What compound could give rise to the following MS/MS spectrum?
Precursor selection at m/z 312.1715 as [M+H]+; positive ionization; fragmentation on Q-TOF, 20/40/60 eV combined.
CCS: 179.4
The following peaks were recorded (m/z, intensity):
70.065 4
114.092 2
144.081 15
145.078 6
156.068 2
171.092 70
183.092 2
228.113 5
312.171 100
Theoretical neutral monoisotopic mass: 311.1634. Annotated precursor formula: C18H22N3O2+. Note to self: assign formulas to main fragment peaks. 228.113 C13H14N3O+; 171.092 C11H11N2+; 145.078 C9H9N2+; 70.065 C4H8N+. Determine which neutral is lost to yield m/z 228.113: C5H8O. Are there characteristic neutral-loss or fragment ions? 70.065 = pyrrolinium (proline/pyrrolidine immonium). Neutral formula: C18H21N3O2. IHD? 10. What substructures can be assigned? lactam, aniline nitrogen, benzene ring, pyridine. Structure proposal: c12ccccc1nccc2NC1CCN(C2CCOCC2)C1=O.
